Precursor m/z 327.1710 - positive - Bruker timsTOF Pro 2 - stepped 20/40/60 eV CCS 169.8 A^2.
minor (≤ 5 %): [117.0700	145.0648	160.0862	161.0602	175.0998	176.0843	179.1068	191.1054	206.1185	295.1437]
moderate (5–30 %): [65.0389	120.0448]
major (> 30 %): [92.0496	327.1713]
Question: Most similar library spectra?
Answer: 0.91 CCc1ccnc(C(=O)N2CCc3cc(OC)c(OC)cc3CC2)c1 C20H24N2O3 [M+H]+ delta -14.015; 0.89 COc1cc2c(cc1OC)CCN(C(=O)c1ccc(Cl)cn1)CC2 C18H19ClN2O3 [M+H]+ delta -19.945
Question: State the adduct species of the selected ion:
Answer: [M+H]+
Question: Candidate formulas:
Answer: C16H23FN2O4 (-1.4 ppm), C19H22N2O3 (+2.1 ppm), C10H27N6O2PS (-5.1 ppm), C16H23F5O (-9.8 ppm); 39 CHNOPSFCl formulas within 10 ppm
Question: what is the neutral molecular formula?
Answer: C19H22N2O3
Question: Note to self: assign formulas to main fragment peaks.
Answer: 191.1054 C12H15O2+; 120.0448 C7H6NO+; 92.0496 C6H6N+
Question: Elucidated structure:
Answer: COc1cc2c(cc1OC)CCN(C(=O)c1cccc(C)n1)CC2
